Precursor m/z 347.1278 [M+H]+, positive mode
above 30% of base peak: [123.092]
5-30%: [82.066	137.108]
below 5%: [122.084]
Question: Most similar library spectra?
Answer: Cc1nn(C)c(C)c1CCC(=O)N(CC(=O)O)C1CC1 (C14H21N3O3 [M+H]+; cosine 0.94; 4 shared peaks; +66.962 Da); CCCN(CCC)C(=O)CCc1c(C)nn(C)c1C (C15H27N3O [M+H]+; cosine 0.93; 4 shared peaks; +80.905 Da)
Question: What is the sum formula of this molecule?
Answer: C17H19ClN4O2
Question: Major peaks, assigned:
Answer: 137.108 C8H13N2+, 123.092 C7H11N2+, 122.084 C7H10N2+
Question: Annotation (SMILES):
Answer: c1cc(Cl)c(OC)c(-c2noc(CCc3c(C)nn(C)c3C)n2)c1
Question: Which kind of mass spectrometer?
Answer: Bruker timsTOF Pro 2
Question: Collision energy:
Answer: 60 eV
Question: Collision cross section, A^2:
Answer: 171.0
